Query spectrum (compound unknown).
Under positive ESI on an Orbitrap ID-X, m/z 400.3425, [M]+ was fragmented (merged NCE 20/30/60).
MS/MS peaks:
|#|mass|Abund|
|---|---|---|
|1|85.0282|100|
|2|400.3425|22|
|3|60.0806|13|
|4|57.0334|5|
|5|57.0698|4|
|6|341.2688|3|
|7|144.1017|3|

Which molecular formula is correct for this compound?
C23H46NO4+
Proposed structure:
CCCCCCCCCCCCCCCC(=O)OC(CC(=O)O)C[N+](C)(C)C
Structure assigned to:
L-Palmitoylcarnitine
